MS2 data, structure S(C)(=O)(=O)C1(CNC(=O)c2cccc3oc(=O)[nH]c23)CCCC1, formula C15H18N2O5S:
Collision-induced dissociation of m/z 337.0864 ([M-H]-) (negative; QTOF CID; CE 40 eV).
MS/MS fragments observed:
78.9851 85 CH3O2S-
90.0338 54 C6H4N-
134.0244 234 C7H4NO2-
257.0937 999 C14H13N2O3-
CCS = 173.5
